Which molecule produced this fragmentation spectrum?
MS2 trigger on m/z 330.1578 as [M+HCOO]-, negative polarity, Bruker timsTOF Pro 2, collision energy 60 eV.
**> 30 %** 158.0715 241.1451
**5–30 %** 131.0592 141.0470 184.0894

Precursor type [M+HCOO]-; M(neutral) = 330.1578 - 44.9982 = 285.1596 Da.
Formula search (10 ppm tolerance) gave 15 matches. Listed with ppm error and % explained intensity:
C12H20FN5O2 -1.8 ppm, 45%
C15H19N5O +2.2 ppm, 100%
C13H24N3O2P -3.6 ppm, 45%
C14H24ClN3O -4.2 ppm, 45%
C12H23N5OS -9.6 ppm, 93%
Going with C15H19N5O here - most fragments fit it, +2.2 ppm off, RDBE 9.
MS2 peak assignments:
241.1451 C14H17N4-, loss of C2H3NO3
184.0894 C11H10N3-, loss of C5H10N2O3
158.0715 C9H8N3-, loss of C7H12N2O3
141.0470 C9H5N2-, loss of C7H15N3O3
Hence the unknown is Cc1cccc2c(NC3CCCN(C(N)=O)C3)ncnc12, corresponding to C15H19N5O.
